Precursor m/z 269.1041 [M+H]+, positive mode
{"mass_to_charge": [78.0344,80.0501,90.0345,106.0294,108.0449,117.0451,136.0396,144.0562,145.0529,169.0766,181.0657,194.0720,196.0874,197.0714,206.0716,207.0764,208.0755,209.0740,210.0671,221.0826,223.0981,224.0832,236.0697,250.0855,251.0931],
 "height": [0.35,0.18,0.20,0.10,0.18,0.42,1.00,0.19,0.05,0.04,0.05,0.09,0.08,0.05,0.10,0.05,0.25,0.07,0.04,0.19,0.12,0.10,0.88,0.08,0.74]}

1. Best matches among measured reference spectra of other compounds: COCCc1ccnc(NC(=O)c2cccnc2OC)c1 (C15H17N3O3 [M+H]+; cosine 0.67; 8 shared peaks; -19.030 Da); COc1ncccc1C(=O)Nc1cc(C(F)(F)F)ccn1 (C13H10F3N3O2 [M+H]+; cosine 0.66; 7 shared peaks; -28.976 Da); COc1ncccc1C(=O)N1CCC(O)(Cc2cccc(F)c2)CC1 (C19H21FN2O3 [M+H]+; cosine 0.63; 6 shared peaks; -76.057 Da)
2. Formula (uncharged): C14H12N4O2
3. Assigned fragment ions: 251.0931 C14H11N4O+, 236.0697 C13H8N4O+, 221.0826 C13H9N4+, 144.0562 C8H6N3+, 136.0396 C7H6NO2+, 117.0451 C7H5N2+, 90.0345 C6H4N+, 78.0344 C5H4N+
4. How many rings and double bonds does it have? 11
5. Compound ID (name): N-(1H-1,3-benzodiazol-4-yl)-2-methoxypyridine-3-carboxamide
6. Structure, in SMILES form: COc1ncccc1C(=O)Nc1cccc2[nH]cnc12
7. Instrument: Bruker timsTOF Pro 2
8. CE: 40 eV
9. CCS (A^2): 160.0
